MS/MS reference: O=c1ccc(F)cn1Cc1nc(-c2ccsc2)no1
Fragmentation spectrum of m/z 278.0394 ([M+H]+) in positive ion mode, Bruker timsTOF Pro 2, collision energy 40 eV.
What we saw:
{"mz": [78.0346,96.0250,98.0405,126.0354,154.0301], "h": [0.03,0.07,1.00,0.40,0.05], "annotation": ["","C5H3FN+","C5H5FN+","C6H5FNO+",""]}
Collision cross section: 158.3
